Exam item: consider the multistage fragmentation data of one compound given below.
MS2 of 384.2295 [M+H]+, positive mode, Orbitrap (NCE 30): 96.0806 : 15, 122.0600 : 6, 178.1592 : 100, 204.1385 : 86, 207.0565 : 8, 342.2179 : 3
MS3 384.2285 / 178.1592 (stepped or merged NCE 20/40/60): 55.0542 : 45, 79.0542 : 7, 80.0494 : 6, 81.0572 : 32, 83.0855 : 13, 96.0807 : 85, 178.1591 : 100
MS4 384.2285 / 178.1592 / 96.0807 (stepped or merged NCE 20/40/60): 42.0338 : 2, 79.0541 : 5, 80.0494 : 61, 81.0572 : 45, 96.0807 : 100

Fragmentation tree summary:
C22H30N3O3+, minus C10H10N2O3 gives C12H20N+, minus C6H10 gives C6H10N+
formula	C22H29N3O3
smiles	COc1cc(NC(=O)c2cc(C)n(C3CCCCC3)c2C)ccc1NC(C)=O
